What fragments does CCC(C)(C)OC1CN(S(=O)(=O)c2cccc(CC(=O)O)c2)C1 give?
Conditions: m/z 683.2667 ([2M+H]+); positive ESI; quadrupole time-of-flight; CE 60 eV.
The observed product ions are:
'71.0853','39' C5H11+
'72.0444','30' C3H6NO+
'79.0563','23'
'107.0501','146' C7H7O+
'135.0448','580' C8H7O2+
'180.9948','64' C8H5O3S+
'183.0117','48' C8H7O3S+
'199.0063','999' C8H7O4S+
'210.0564','21'
'226.0535','129' C10H12NO3S+
'228.0333','153' C9H10NO4S+
'272.0592','856' C11H14NO5S+
'342.1372','91' C16H24NO5S+
CCS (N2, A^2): 252.1
